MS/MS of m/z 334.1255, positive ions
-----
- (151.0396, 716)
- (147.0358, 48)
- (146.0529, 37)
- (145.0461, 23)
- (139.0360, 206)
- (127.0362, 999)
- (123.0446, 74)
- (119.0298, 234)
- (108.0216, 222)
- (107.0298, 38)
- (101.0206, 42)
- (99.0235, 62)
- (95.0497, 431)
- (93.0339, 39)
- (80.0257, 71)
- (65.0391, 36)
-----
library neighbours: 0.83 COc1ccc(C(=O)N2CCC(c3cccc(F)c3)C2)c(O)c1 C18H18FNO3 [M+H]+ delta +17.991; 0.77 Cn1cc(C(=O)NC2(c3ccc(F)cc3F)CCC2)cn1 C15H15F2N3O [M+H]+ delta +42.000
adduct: [M+H]+
formula: C18H17F2NO3
smiles: COc1ccc(C(=O)NCC2(c3ccc(F)cc3F)CC2)c(O)c1
name: N-{[1-(2,4-difluorophenyl)cyclopropyl]methyl}-2-hydroxy-4-methoxybenzamide
instrument: Bruker timsTOF Pro 2
collision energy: 60 eV
ccs: 175.5
